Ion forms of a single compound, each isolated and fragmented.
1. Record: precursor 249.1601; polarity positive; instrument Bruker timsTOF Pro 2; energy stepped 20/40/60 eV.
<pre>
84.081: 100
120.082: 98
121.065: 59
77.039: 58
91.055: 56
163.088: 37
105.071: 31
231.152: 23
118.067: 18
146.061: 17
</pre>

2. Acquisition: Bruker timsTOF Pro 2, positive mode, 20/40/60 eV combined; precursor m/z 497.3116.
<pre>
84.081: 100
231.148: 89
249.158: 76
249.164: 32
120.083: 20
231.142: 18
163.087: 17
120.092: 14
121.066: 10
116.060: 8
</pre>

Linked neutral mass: 248.1528 from 249.1601 as [M+H]+, 248.1522 from 497.3116 as [2M+H]+
- What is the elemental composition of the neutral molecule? C14H20N2O2
- Note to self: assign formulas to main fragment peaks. from the [2M+H]+ precursor, 163.087 C9H11N2O+, 121.066 C8H9O+, 84.081 C5H10N+
- Best-matching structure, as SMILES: CC1CC(NC(=O)NCc2cccc(CO)c2)C1
